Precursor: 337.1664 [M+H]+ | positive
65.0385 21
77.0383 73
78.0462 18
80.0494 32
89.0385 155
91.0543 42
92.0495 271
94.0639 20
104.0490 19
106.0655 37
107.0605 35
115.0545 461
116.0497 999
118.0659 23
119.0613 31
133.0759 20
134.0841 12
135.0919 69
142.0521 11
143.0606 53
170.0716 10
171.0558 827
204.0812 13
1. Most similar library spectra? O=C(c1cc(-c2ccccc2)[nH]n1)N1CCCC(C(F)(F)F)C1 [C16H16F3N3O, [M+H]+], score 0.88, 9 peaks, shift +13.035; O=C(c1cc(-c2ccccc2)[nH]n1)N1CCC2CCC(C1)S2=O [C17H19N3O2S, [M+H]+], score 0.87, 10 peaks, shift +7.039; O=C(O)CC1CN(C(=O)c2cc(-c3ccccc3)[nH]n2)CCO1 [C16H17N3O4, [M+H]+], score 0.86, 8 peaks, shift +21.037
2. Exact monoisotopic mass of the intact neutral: 336.1586
3. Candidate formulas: C10H22FN8O2P (+1.2 ppm), C19H20N4O2 (+1.5 ppm), C14H20F4N4O (+5.4 ppm); 44 CHNOPSFCl formulas within 10 ppm
4. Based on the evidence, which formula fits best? C19H20N4O2
5. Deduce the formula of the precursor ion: C19H21N4O2+
6. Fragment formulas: 171.0558 C10H7N2O+, 135.0919 C8H11N2+, 116.0497 C8H6N+, 92.0495 C6H6N+, 77.0383 C6H5+
7. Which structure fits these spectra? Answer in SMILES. COCCN(Cc1ccccn1)C(=O)c1cc(-c2ccccc2)[nH]n1
8. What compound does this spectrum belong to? N-(2-methoxyethyl)-5-phenyl-N-[(pyridin-2-yl)methyl]-1H-pyrazole-3-carboxamide
9. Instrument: Bruker timsTOF Pro 2
10. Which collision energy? 60 eV
11. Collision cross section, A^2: 183.1
